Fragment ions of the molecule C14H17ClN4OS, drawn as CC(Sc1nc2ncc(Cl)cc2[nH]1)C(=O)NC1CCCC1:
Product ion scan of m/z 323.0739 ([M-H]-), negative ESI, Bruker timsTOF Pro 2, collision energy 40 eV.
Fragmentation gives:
peaks = [(152.0026, 23), (166.0050, 6), (167.0132, 13), (182.9667, 57), (183.9742, 100), (209.9905, 18), (235.0763, 28), (237.9852, 5)]
Ion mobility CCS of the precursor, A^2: 173.0
